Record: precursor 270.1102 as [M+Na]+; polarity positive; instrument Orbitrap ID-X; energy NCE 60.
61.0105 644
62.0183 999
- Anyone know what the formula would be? C14H17NO3
